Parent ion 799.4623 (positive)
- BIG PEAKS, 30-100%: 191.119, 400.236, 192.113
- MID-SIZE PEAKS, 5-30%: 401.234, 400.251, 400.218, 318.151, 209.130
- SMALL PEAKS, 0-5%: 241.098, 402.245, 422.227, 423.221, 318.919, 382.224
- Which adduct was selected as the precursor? [2M+H]+
- Predicted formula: C21H29N5O3
- Functional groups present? carboxylic acid, amide, piperidine, pyrazole
- Predicted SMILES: Cc1cc(C(=O)N2CCC(n3ncc(C(=O)O)c3C)CC2)nn1C1CCCCC1
- Which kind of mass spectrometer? Bruker timsTOF Pro 2
- Collision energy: 60 eV
- CCS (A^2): 277.2
